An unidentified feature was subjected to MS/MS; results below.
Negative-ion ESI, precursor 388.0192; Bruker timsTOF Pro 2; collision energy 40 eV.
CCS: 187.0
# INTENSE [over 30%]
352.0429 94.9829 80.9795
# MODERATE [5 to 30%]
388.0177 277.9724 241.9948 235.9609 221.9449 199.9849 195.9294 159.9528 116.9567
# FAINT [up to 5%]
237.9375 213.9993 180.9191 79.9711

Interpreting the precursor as [M-H]- gives M = 388.0192 + 1.0073, i.e. 389.0265 Da.
Formula: C14H16ClN3O4S2, -1.5 ppm, RDBE 8 (one of 200 candidates at 10 ppm).
With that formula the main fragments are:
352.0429 C14H14N3O4S2-, loss of hydrogen chloride (ClH)
241.9948 C9H8NO3S2-, loss of C5H7ClN2O
221.9449 C6H5ClNO2S2-, loss of C8H10N2O2
195.9294 C4H3ClNO2S2-, loss of C10H12N2O2
159.9528 C4H2NO2S2-, loss of C10H13ClN2O2
116.9567 C4H2ClS-, loss of C10H13N3O4S
80.9795 C4HS-, loss of C10H14ClN3O4S
Fragment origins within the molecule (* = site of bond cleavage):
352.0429 *c1ccc(S(=O)(=O)NCC2CCC(c3nc(C4CC4)no3)O2)s1
241.9948 *c1ccc(S(=O)(=O)NCC2CCC(*)O2)s1
221.9449 *C(*)CNS(=O)(=O)c1ccc(Cl)s1
195.9294 *NS(=O)(=O)c1ccc(Cl)s1
On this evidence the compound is 5-chloro-N-{[(2R,5S)-5-(3-cyclopropyl-1,2,4-oxadiazol-5-yl)oxolan-2-yl]methyl}thiophene-2-sulfonamide (C14H16ClN3O4S2), SMILES O=S(=O)(NCC1CCC(c2nc(C3CC3)no2)O1)c1ccc(Cl)s1.
